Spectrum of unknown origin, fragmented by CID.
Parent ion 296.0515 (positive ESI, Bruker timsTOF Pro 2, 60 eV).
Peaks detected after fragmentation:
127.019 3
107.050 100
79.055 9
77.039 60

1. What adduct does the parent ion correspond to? [M+H]+
2. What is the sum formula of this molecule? C14H14ClNO2S
3. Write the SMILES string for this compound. CS(=O)(=O)c1ccc(CNc2ccccc2Cl)cc1
